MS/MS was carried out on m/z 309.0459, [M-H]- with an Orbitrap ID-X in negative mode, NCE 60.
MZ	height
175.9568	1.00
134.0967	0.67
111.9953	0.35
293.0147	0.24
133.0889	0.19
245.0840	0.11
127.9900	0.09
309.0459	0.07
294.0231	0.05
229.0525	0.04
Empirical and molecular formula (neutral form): C14H15ClN2O2S. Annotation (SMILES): CC(C)c1ccc(NS(=O)(=O)c2ccc(Cl)nc2)cc1.
